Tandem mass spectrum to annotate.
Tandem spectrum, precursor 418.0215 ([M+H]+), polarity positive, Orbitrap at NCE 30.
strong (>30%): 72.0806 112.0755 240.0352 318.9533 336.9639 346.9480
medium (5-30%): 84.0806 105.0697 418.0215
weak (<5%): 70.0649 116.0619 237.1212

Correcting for [M+H]+, the parent compound comes out at 418.0215 - 1.0073 = 417.0142 Da.
The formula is C18H16BrN3O2S (-1.0 ppm, RDBE 12).
Fragments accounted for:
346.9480 C14H8BrN2O2S+, loss of pyrrolidine (C4H9N)
318.9533 C13H8BrN2OS+, loss of C5H9NO
112.0755 C6H10NO+, loss of C12H7BrN2OS
84.0806 C5H10N+, loss of C13H7BrN2O2S
72.0806 C4H10N+, loss of C14H7BrN2O2S
70.0649 C4H8N+, loss of C14H9BrN2O2S; pyrrolinium (proline/pyrrolidine immonium)
Give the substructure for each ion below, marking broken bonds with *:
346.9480 *C(=O)Cn1cnc2scc(-c3ccc(Br)cc3)c2c1=O
318.9533 *Cn1cnc2scc(-c3ccc(Br)cc3)c2c1=O
112.0755 *CC(=O)N1CCCC1
72.0806 *N1CCCC1
This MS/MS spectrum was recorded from O=C(Cn1cnc2scc(-c3ccc(Br)cc3)c2c1=O)N1CCCC1, which has the formula C18H16BrN3O2S.
